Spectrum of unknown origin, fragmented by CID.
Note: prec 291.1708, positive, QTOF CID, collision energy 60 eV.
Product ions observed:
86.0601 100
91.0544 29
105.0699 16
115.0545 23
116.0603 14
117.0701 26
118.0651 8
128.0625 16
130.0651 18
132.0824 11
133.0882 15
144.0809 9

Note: [M+H]+ assumed; M = 291.1708 - 1.0073 = 290.1635 Da.
14 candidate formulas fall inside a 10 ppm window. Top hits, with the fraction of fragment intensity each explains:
C16H22N2O3 +1.7 ppm, 95%
C10H23N6O2P +5.2 ppm, 62%
C9H19FN8O2 +7.0 ppm, 69%
Formula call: C16H22N2O3 | +1.7 ppm | RDBE 7
Fragment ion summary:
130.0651 C9H8N+, loss of C7H15NO3
128.0625 C10H8+, loss of C6H15N2O3
117.0701 C9H9+, loss of C7H14N2O3
115.0545 C9H7+, loss of C7H16N2O3
105.0699 C8H9+, loss of C8H14N2O3
91.0544 C7H7+, loss of C9H16N2O3; benzyl/tropylium
86.0601 C4H8NO+, loss of C12H15NO2
Hit: 2-(2-methylphenyl)-4-(morpholine-2-carbonyl)morpholine, C16H22N2O3, C1COC(C(=O)N2CCOC(c3ccccc3C)C2)CN1
